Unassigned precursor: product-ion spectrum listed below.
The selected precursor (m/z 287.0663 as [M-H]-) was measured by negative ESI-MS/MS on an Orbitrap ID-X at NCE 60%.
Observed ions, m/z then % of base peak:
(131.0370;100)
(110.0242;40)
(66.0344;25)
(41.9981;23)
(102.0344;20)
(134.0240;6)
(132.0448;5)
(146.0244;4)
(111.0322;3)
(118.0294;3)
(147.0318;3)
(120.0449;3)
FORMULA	C14H12N2O5
SMILES	O=C1CCC(N2Cc3ccc(C(=O)O)cc3C2=O)C(=O)N1
